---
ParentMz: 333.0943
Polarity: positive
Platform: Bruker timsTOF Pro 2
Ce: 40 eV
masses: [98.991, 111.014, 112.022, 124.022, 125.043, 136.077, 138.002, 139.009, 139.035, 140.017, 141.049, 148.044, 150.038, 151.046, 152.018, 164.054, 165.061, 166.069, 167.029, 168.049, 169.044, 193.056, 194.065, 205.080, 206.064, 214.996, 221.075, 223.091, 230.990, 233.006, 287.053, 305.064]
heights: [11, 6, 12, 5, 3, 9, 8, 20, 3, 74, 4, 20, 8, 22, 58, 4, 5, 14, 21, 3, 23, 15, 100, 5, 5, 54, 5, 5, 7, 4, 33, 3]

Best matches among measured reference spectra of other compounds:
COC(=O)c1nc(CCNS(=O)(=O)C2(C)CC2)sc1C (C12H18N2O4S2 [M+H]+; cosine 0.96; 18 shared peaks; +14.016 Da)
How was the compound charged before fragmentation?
[M+H]+
Neutral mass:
332.0864
Which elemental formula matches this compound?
C13H20N2O4S2
What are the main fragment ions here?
214.996 C7H7N2O2S2+, 152.018 C7H6NOS+, 140.017 C6H6NOS+
Translate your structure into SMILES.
CCOC(=O)c1nc(CCNS(=O)(=O)C2(C)CC2)sc1C
